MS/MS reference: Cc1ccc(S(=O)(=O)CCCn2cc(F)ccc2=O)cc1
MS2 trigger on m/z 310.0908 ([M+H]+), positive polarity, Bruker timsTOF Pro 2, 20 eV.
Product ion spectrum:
>30%	197.064
5-30%	310.091 155.017 154.067
<5%	91.055
